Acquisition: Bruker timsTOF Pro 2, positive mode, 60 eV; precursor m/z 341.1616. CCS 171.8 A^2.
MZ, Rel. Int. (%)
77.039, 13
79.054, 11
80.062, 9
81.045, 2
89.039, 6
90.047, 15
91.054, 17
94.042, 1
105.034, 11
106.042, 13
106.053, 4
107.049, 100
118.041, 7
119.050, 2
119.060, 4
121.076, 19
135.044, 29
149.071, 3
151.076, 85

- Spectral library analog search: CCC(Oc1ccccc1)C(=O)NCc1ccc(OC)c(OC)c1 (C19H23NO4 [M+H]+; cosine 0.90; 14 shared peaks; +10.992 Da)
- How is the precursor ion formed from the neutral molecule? [M+H]+
- What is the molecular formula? C18H20N4O3
- PRECURSOR_FORMULA: C18H21N4O3+
- Please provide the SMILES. n12ccnc1CC(c1nc(Cc3ccc(OC)c(OC)c3)no1)CC2
